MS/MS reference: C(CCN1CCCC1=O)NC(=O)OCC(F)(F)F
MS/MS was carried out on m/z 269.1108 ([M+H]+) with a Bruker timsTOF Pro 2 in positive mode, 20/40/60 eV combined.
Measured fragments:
strong (>30%): 98.0604 [C5H8NO+] 126.0918 [C7H12NO+] 169.0976 [C8H13N2O2+]
medium (5-30%): 69.0339 [C4H5O+] 70.0654 [C4H8N+] 269.1107 [C10H16F3N2O3+]
weak (<5%): 83.0106 [C2H2F3+] 156.0268 [C4H5F3NO2+]
CCS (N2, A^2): 153.6
